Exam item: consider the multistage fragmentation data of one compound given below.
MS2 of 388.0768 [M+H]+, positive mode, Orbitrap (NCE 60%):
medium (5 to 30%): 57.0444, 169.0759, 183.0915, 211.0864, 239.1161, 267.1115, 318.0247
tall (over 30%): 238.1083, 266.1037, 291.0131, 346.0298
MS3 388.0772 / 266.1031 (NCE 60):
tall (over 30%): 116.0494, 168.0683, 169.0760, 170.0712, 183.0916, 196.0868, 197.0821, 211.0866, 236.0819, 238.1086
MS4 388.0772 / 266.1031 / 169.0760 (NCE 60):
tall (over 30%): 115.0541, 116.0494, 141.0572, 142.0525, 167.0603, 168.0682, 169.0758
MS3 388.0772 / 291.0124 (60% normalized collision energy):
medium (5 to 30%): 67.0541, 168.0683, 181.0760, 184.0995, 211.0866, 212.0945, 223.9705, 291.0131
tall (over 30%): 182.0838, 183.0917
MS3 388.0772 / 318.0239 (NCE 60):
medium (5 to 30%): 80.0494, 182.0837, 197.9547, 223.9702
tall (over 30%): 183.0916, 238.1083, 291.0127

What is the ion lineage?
C17H19BrN5O+, minus C3H7Br gives C14H12N5O+, minus C3H3N3O gives C11H9N2+
Question: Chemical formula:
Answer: C17H18BrN5O
Question: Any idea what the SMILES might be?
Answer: Cc1nc(-c2cn3c(n2)-c2ccc(Br)cc2OCC3)n(C(C)C)n1
